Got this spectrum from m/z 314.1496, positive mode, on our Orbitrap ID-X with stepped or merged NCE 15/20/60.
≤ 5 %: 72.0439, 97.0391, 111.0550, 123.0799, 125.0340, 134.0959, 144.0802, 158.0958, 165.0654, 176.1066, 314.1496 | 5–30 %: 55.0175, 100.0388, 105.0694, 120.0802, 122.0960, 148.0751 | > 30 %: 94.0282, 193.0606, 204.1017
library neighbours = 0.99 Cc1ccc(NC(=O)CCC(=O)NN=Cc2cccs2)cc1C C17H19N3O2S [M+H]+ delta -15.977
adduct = [M+H]+
neutral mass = 313.1426
formula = C17H19N3O3
precursor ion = C17H20N3O3+
smiles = C(=O)(CCC(=O)Nc1ccc(C)cc1C)NN=Cc1ccco1
